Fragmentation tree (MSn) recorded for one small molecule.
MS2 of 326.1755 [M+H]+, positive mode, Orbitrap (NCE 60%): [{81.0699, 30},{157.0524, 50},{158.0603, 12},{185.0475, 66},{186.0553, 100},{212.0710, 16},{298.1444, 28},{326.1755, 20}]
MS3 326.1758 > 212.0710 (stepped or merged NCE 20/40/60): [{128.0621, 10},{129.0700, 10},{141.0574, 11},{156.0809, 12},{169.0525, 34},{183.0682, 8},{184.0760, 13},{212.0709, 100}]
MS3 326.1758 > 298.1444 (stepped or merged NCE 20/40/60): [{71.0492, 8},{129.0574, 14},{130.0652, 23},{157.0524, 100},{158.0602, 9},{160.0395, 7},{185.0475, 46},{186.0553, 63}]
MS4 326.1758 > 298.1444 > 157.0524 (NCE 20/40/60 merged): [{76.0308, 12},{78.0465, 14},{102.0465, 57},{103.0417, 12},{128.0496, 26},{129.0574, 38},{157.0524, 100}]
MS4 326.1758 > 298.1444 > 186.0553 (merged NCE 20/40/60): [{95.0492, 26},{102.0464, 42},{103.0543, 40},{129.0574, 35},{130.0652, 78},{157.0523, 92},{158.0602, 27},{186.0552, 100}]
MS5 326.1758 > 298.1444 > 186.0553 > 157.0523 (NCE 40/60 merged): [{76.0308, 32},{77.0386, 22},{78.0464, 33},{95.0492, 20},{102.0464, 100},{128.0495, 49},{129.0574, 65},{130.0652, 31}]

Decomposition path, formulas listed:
C20H24NO3+ -(C7H14O)-> C13H10NO2+
C20H24NO3+ -(C2H4)-> C18H20NO3+ -(C8H13O2)-> C10H7NO+
C20H24NO3+ -(C2H4)-> C18H20NO3+ -(C7H12O)-> C11H8NO2+ -(CHO)-> C10H7NO+
{"formula": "C20H23NO3", "class": "Organoheterocyclic compounds > Quinolines and derivatives > Quinolones and derivatives", "smiles": "COC1CCC(C(=O)c2ccc3nc4c(cc3c2)CCCO4)CC1"}
